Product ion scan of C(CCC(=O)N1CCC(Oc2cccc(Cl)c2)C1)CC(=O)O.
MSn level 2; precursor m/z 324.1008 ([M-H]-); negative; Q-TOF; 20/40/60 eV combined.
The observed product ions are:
81.0344 ... 3
83.0503 ... 5
126.9959 ... 100
196.0983 ... 18
324.1027 ... 12
CCS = 175.7
